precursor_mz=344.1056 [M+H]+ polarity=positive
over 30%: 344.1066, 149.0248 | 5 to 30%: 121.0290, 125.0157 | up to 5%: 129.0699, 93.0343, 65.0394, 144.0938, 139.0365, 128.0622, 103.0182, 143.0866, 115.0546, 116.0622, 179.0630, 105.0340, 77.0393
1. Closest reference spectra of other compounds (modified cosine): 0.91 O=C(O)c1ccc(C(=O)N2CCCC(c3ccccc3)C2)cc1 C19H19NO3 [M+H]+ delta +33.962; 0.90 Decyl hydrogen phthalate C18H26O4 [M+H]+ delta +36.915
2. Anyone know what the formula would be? C19H18ClNO3
3. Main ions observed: 149.0248 C8H5O3+; 129.0699 C10H9+; 125.0157 C7H6Cl+; 121.0290 C7H5O2+; 93.0343 C6H5O+; 65.0394 C5H5+
4. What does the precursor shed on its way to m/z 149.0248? C11H14ClN
5. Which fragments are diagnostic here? 125.0157 = chlorobenzyl
6. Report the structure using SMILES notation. O=C(O)c1ccc(C(=O)N2CCC(c3ccc(Cl)cc3)CC2)cc1
7. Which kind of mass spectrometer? Bruker timsTOF Pro 2
8. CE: 20/40/60 eV combined
9. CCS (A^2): 190.2
